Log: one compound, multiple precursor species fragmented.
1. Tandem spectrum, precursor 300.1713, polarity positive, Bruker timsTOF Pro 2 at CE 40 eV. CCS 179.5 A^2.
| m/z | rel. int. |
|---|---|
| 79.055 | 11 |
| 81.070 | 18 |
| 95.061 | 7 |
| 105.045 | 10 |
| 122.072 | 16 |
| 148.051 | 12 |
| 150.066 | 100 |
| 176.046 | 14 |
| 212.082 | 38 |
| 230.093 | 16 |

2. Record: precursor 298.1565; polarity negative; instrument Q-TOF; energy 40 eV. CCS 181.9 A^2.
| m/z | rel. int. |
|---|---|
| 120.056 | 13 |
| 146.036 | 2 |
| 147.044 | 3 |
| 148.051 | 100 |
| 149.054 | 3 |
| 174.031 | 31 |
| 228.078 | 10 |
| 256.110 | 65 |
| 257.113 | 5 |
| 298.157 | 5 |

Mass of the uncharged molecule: 299.1640 from 300.1713 as [M+H]+; 299.1638 from 298.1565 as [M-H]-.
Formula	C17H21N3O2
Fragments	from the [M-H]- precursor, 256.110 C14H14N3O2-; 228.078 C12H10N3O2-; 174.031 C8H4N3O2-; 148.051 C7H6N3O-; 120.056 C6H6N3-
Smiles	CC(C)n1nc(-c2ccco2)cc1NC(=O)C1CC12CCC2
